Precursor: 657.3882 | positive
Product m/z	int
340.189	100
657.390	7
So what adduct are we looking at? [2M+Na]+
Mass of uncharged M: 317.1991
Deduce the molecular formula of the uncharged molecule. C19H27NO3
Major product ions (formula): 340.189 C19H27NNaO3+
Instrument: Bruker timsTOF Pro 2
Collision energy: 20 eV
CCS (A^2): 259.0
